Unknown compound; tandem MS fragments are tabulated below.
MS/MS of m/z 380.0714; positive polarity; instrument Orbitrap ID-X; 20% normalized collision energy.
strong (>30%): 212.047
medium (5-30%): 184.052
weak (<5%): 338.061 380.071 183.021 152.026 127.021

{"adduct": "[M+H]+", "formula": "C18H18ClNO4S", "name": "vicagrel", "smiles": "COC(=O)C(c1ccccc1Cl)N1CCc2sc(OC(C)=O)cc2C1"}
